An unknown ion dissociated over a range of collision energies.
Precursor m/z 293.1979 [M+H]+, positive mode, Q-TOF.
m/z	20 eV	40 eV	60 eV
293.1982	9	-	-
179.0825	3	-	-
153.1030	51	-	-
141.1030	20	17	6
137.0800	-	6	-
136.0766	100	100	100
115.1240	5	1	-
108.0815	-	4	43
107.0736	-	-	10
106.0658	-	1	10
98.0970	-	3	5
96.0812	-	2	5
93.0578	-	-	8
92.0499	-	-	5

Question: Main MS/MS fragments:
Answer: 153.1030 C8H13N2O+, 141.1030 C7H13N2O+, 136.0766 C8H10NO+, 108.0815 C7H10N+, 107.0736 C7H9N+
Question: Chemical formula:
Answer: C15H24N4O2
Question: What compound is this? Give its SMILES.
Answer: Cc1ccc(CNC(=O)NCC2CCCNC2)c(=O)n1C
Question: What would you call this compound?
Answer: 3-[(1,6-dimethyl-2-oxo-1,2-dihydropyridin-3-yl)methyl]-1-[(piperidin-3-yl)methyl]urea
